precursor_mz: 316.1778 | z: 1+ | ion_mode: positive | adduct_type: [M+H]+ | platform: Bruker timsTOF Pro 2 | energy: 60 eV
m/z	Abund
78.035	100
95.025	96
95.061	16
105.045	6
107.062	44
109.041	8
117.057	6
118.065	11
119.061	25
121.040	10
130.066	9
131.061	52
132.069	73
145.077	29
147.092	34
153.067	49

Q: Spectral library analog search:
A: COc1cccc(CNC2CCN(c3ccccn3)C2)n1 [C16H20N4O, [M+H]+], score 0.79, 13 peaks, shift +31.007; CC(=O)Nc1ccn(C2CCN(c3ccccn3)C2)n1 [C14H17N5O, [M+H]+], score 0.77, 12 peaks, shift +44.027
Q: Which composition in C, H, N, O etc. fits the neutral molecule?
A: C16H21N5O2
Q: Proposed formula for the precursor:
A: C16H22N5O2+
Q: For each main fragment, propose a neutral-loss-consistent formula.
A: 153.067 C7H9N2O2+; 132.069 C8H8N2+; 131.061 C8H7N2+; 95.025 C4H3N2O+; 78.035 C5H4N+
Q: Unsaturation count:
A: 9
Q: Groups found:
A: amide, methoxy, pyridine, pyrrolidine, pyrazole
Q: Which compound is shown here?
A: 1-(2-methoxyethyl)-N-[1-(pyridin-2-yl)pyrrolidin-3-yl]-1H-pyrazole-3-carboxamide
Q: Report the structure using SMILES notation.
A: COCCn1ccc(C(=O)NC2CCN(c3ccccn3)C2)n1
